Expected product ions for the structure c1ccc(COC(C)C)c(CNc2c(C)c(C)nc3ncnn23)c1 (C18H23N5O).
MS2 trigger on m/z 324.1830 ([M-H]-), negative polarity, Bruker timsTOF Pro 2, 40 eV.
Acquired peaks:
83.0367 31
107.0373 3
119.0373 6
162.0787 100 C7H8N5-
Collision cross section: 182.5
